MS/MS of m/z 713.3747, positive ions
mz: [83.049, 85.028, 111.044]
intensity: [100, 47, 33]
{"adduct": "[M+H]+", "formula": "C36H56O14", "fragments": "111.044 C6H7O2+; 85.028 C4H5O2+; 83.049 C5H7O+", "class": "Lipids and lipid-like molecules > Steroids and steroid derivatives > Steroid lactones", "smiles": "OC1C(OC2CC(O)C3(C)C(CCC4C3CCC3(C)C(C5=CC(=O)OC5)CCC43O)C2)OC(CO)C(OC2OC(C)C(O)C(OC)C2O)C1O", "instrument": "Orbitrap ID-X", "collision_energy": "NCE 60%"}
